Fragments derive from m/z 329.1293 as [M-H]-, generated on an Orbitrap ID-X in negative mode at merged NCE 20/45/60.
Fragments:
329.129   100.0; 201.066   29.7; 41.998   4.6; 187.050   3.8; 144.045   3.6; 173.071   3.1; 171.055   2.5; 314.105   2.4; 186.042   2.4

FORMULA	C21H18N2O2
GROUPS	amide; lactam; benzene ring
SMILES	c1ccc2ccccc2c1C(=O)Nc1ccc2c(c1)CCC(=O)N2C
